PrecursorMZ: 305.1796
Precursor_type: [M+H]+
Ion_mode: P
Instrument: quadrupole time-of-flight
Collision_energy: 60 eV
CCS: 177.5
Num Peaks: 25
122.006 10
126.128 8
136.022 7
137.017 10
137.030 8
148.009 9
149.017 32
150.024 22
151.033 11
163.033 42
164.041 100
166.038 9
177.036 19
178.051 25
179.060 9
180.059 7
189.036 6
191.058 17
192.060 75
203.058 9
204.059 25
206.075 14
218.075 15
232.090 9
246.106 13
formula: C16H24N4S
groups: tertiary amine, aniline nitrogen, piperidine, thiophene, pyrimidine
smiles: CCc1cc2c(N3CCC(CN(C)C)CC3)ncnc2s1
name: [(1-{6-ethylthieno[2,3-d]pyrimidin-4-yl}piperidin-4-yl)methyl]dimethylamine
